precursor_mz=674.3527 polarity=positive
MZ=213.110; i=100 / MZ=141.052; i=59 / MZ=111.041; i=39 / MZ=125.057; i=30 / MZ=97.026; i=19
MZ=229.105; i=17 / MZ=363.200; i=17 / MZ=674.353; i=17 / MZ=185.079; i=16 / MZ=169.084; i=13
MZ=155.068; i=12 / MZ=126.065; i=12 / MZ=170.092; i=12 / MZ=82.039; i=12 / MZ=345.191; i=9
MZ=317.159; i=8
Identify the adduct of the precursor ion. [M+Na]+
What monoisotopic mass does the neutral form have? 651.3619
What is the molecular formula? C34H53NO11
Which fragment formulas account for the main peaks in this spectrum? 213.110 C9H18NaO4+; 141.052 C5H10NaO3+; 125.057 C5H10NaO2+; 111.041 C4H8NaO2+; 97.026 C3H6NaO2+
Predicted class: Benzenoids > Phenanthrenes and derivatives
Proposed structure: O(CCOC)CCOCCOCCOCCOCCOCCOC1CCC2(O)C3Cc4ccc(O)c5c4C2(CCN3CC=C)C1O5
Common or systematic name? Naloxegol
MS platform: Orbitrap ID-X, MSn scans merged into one pseudo-MS2
Which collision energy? stepped or merged NCE 20/40/60
